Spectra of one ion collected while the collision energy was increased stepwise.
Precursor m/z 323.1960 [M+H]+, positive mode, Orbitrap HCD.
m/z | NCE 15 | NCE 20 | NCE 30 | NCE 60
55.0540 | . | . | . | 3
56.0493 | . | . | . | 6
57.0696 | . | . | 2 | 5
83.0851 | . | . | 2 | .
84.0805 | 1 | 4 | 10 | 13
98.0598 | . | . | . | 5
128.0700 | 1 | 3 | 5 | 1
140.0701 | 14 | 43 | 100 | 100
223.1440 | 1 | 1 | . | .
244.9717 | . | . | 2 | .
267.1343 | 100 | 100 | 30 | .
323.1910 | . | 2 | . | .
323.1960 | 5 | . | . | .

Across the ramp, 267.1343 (C13H19N2O4+) is the base peak at the low end and 140.0701 (C7H10NO2+) at the high end.
fragments: 267.1343 C13H19N2O4+, 140.0701 C7H10NO2+, 84.0805 C5H10N+
formula: C17H26N2O4
smiles: Cc1cc(OC2CCN(C(=O)OC(C)(C)C)CC2)cc(=O)n1C
